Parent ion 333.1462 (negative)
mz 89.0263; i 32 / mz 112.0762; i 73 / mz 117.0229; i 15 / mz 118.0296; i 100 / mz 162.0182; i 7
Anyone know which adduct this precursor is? [M-H]-
What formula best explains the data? C17H22N2O5
Annotated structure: COC(=O)Nc1cccc(C(=O)OCCN2CCCCCC2=O)c1
Instrument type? Bruker timsTOF Pro 2
Energy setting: 60 eV
CCS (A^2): 180.7
